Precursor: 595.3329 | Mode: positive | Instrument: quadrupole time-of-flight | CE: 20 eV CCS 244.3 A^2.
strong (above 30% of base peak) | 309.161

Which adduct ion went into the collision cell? [2M+Na]+. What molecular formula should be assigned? C14H26N2O2S.
